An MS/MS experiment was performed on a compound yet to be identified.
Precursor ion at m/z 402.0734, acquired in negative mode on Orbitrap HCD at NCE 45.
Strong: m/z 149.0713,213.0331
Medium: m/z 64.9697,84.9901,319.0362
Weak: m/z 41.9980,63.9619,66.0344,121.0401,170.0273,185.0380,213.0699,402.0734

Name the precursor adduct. [M-H]-. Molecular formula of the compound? C16H16F3N3O4S. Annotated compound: 1-OXO-N-{[4-(TRIFLUOROMETHOXY)PHENYL]METHYL}-1H,2H,3H,4H,5H-PYRROLO[1,2-A][1,4]DIAZEPINE-8-SULFONAMIDE. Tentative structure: O=C1NCCCn2cc(S(=O)(=O)NCc3ccc(OC(F)(F)F)cc3)cc21.
